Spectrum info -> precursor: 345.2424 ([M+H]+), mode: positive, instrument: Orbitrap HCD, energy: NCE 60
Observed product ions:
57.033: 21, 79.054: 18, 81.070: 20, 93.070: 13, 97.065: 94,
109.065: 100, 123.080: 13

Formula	C22H32O3
Name	testosterone propionate
Smiles	CCC(=O)OC1CCC2C3CCC4=CC(=O)CCC4(C)C3CCC12C
